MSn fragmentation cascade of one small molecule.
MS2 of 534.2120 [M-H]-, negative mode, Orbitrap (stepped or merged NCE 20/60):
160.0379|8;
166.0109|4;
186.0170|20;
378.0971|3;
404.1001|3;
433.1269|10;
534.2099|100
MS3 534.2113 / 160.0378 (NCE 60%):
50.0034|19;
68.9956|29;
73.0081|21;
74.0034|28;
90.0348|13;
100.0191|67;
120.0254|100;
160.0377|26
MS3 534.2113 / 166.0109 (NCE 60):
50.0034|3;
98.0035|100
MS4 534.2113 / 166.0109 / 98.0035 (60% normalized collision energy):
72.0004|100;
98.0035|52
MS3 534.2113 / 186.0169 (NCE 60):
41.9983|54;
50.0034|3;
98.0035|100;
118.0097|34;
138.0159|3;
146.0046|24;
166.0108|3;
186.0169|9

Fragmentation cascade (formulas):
C29H27F3N5O2-, minus C22H22N4O2 gives C7H5F3N-
C29H27F3N5O2-, minus C21H25FN4O gives C8H2F2NO-, minus CH2F2O gives C7N-
C29H27F3N5O2-, minus C21H24N4O gives C8H3F3NO-
Question: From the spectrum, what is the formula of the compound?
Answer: C29H28F3N5O2
Question: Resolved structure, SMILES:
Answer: Cc1ccc(C(=O)Nc2cccc(C(F)(F)F)c2)cc1-c1ccc2nc(NCCN3CCOCC3)ncc2c1
Question: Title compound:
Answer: AMG-47a
